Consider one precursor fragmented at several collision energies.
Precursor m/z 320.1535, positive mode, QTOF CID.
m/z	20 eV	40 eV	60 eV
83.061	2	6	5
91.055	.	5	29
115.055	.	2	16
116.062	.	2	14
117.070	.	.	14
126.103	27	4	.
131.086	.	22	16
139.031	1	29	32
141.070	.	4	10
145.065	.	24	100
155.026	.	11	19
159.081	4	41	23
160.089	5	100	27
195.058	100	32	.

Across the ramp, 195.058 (C11H12ClO+) is the base peak at the low end and 145.065 (C10H9O+) at the high end.
The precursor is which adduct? [M+H]+. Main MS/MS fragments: 195.058 C11H12ClO+, 159.081 C11H11O+, 155.026 C8H8ClO+, 145.065 C10H9O+, 139.031 C8H8Cl+, 131.086 C10H11+, 126.103 C6H12N3+, 117.070 C9H9+. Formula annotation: C17H22ClN3O. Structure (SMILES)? Cc1cc(Cl)c2c(c1)C(NCCn1cc(C)cn1)CCCO2.
